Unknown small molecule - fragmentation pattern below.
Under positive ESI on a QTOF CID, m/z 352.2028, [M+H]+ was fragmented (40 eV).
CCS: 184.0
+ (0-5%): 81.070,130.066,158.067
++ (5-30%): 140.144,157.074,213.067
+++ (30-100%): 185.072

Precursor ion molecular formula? C21H26N3O2+. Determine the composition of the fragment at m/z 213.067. C12H9N2O2+. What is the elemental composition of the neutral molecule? C21H25N3O2. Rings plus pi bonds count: 11. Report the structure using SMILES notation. O=C(Cn1nc(-c2ccccc2)ccc1=O)N1CCCC2(CCCC2)C1.
